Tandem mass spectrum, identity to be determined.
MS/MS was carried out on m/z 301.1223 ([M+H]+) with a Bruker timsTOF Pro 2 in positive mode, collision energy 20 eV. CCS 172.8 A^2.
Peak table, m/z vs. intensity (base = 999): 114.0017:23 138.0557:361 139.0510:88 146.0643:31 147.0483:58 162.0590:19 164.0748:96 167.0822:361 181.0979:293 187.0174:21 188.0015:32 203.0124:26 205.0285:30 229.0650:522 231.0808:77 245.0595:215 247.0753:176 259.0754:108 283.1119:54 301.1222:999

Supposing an [M+H]+ ion, M works out to 301.1223 - 1.0073 = 300.1150 Da.
Got 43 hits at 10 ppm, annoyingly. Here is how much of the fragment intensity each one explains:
C13H18ClFN4O -1.0 ppm, 74%
C13H20N2O4S +2.2 ppm, 100%
C14H13FN6O +5.1 ppm, 78%
m/z 138.0557: C7H8NO2+ (C13H20N2O4S); unassigned (C14H13FN6O).
Formula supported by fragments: C13H20N2O4S, +2.2 ppm, RDBE 5.
Assigned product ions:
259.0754 C10H15N2O4S+, loss of propene (C3H6)
247.0753 C9H15N2O4S+, loss of C4H6
245.0595 C9H13N2O4S+, loss of C4H8
229.0650 C9H13N2O3S+, loss of C4H8O
181.0979 C9H13N2O2+, loss of C4H8O2S
167.0822 C8H11N2O2+, loss of C5H10O2S
138.0557 C7H8NO2+, loss of C6H13NO2S
Cleaved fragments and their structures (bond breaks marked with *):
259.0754 *c1cc(C(=O)N2CCS(=O)(=O)C(C)C2C)on1
247.0753 *N(CCS(*)(=O)=O)C(=O)c1cc(C(C)C)no1
245.0595 *N(CCS(*)(=O)=O)C(=O)c1cc(C(C)C)no1
167.0822 *CN(*)C(=O)c1cc(C(C)C)no1
The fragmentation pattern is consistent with c1(C(C)C)cc(C(=O)N2CCS(=O)(=O)C(C)C2C)on1, formula C13H20N2O4S.
